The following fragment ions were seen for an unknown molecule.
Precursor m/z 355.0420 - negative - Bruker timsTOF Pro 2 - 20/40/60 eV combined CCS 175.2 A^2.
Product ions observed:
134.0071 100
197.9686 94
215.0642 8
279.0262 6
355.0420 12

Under [M-H]-, neutral M equals 355.0420 + 1.0073 = 356.0493 Da.
formula_candidates=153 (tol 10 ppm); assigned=C14H16N2O5S2; error=-2.2 ppm; rdbe=8
Peak-by-peak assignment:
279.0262 C12H11N2O2S2-, loss of C2H4O3
197.9686 C7H4NO2S2-, loss of C7H11NO3
134.0071 C7H4NS-, loss of C7H11NO5S
The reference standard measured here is 2-(methoxymethyl)-1-{thieno[3,2-b]pyridine-6-sulfonyl}pyrrolidine-2-carboxylic acid, C14H16N2O5S2, COCC1(C(=O)O)CCCN1S(=O)(=O)c1cnc2ccsc2c1.
